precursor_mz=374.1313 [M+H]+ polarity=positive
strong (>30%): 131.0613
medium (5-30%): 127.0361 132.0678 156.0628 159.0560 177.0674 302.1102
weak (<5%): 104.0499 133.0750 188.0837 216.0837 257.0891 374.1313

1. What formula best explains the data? C19H17F2N3O3
2. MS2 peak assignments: 302.1102 C16H14F2N3O+, 216.0837 C10H12F2NO2+, 156.0628 C8H8F2N+, 127.0361 C7H5F2+
3. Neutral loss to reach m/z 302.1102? C3H4O2
4. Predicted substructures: carboxylic acid; amide; benzene ring; pyridine; aryl fluoride
5. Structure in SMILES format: C(CN(Cc1cccc(F)c1F)C(=O)Cc1c[nH]c2ncccc12)C(=O)O
6. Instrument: Bruker timsTOF Pro 2
7. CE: 40 eV
8. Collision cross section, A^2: 187.3
